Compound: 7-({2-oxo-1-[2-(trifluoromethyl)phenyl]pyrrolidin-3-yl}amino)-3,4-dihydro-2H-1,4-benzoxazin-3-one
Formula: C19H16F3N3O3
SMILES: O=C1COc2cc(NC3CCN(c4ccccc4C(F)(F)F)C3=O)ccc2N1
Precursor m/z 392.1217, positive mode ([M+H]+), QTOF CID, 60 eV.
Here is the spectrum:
5–30 % | 154.047, 108.069, 94.054, 80.051, 95.038, 121.040, 95.061, 191.082 [C10H11N2O2+]
> 30 % | 164.059, 136.064, 135.056, 127.036
